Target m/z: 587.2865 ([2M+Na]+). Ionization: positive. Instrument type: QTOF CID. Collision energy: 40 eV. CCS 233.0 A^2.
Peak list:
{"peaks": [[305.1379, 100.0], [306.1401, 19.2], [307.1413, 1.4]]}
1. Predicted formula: C16H18N4O
2. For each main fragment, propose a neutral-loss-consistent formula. 305.1379 C16H18N4NaO+
